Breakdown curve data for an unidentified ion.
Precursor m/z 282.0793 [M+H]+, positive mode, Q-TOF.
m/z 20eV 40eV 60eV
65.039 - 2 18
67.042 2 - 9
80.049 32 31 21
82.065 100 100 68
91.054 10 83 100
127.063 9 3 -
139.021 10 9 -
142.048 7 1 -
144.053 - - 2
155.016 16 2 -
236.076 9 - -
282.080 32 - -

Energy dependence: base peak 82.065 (C5H8N+) at low CE -> 91.054 (C7H7+) at high CE.
Question: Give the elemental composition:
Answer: C13H15NO4S
Question: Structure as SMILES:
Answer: C#CCCC(NS(=O)(=O)c1ccc(C)cc1)C(=O)O
